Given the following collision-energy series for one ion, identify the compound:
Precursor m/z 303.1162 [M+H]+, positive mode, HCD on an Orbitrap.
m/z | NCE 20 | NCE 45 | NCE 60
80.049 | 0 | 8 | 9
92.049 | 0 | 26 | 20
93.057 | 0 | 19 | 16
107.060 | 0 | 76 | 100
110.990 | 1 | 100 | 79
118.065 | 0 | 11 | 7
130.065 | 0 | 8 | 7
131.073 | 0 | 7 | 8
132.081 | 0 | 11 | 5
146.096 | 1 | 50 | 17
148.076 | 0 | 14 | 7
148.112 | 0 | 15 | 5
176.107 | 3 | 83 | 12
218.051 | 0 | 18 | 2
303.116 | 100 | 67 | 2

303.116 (C16H19N2O2S+) rules the low-energy spectrum, and 107.060 (C6H7N2+) rules the high-energy one.
FORMULA: C16H18N2O2S
SMILES: O=C(NC(c1cccnc1)C1CCOCC1)c1ccsc1
